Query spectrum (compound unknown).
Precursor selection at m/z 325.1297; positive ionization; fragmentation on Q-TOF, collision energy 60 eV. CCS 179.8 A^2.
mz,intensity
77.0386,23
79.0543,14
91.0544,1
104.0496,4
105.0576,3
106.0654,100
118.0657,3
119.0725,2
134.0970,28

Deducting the [M+H]+ adduct from the precursor gives 325.1297 - 1.0073 = 324.1224 Da.
formula_candidates=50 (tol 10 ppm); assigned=C17H16N4O3; error=+0.6 ppm; rdbe=12
Sub-formulas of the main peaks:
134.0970 C9H12N+, loss of C8H5N3O3
106.0654 C7H8N+, loss of C10H9N3O3
104.0496 C7H6N+, loss of C10H11N3O3
79.0543 C6H7+, loss of C11H10N4O3
77.0386 C6H5+, loss of C11H12N4O3; phenyl
Structure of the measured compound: N-ethyl-N-{[3-(3-nitrophenyl)-1,2,4-oxadiazol-5-yl]methyl}aniline, C17H16N4O3, CCN(Cc1nc(-c2cccc([N+](=O)[O-])c2)no1)c1ccccc1.
